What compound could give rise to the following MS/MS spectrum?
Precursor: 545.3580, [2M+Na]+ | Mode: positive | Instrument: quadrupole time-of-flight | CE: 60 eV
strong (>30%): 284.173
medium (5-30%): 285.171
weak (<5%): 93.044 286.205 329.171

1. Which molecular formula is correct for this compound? C15H23N3O
2. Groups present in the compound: amide; secondary amine; pyridine; piperazine
3. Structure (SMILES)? CC1CN(C(=O)CCCc2ccccn2)CC(C)N1
